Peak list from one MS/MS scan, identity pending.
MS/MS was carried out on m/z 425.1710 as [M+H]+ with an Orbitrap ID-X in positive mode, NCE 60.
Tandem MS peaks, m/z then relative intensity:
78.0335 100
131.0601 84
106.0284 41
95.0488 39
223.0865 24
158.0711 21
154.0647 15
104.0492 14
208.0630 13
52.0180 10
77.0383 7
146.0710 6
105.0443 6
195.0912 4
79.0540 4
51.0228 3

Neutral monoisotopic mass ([M+H]+): 425.1710 - 1.0073 = 424.1637 Da
Accurate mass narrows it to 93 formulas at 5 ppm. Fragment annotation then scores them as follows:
C19H20F4N6O +0.6 ppm, 100%
C16H24N8O4S -0.9 ppm, 100%
C24H20N6O2 -2.5 ppm, 100%
Rather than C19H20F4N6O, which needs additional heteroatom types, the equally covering C24H20N6O2 is selected (-2.5 ppm, RDBE 18).
Annotated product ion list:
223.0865 C14H11N2O+, loss of C10H10N4O
195.0912 C13H11N2+, loss of C11H10N4O2
158.0711 C9H8N3+, loss of C15H13N3O2
146.0710 C8H8N3+, loss of C16H13N3O2
105.0443 C6H5N2+, loss of C18H16N4O2
79.0540 C6H7+, loss of C18H14N6O2
77.0383 C6H5+, loss of C18H16N6O2; phenyl
All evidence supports C24H20N6O2 with the connectivity c1ccc(-n2cnnc2CNC(=O)c2cc(-c3ccc(C)cc3)nc3onc(C)c23)cc1.
